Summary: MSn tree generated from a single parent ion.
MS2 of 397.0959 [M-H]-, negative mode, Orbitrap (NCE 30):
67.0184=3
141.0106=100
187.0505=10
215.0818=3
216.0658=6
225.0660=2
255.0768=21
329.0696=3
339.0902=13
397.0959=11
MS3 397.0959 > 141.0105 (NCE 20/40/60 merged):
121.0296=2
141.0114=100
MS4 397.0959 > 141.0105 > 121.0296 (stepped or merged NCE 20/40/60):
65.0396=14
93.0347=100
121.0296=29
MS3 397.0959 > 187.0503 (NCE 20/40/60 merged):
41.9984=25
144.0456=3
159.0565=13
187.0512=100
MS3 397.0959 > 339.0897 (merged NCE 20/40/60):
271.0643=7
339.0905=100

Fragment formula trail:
C21H18ClN2O4- -(C14H12N2O3)-> C7H6ClO-
C21H18ClN2O4- -(C11H11ClO2)-> C10H7N2O2-
C21H18ClN2O4- -(C2H2O2)-> C19H16ClN2O2-
formula	C21H19ClN2O4
smiles	Cc1ccc(NC(=O)c2ccco2)cc1NC(=O)COc1ccc(Cl)cc1C
name	N-(3-{[(4-chloro-2-methylphenoxy)acetyl]amino}-4-methylphenyl)-2-furamide
